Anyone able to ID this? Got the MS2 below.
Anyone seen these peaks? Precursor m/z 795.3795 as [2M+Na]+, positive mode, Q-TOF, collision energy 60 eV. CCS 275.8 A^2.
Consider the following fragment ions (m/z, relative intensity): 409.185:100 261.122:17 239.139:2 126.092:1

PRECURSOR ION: C40H52N8NaO8+
FORMULA: C20H26N4O4
RDBE: 10
SMILES: COc1ccc(-c2noc(CCCC(=O)N3CCN(C)C(=O)C3(C)C)n2)cc1
NAME: 4-{4-[3-(4-methoxyphenyl)-1,2,4-oxadiazol-5-yl]butanoyl}-1,3,3-trimethylpiperazin-2-one
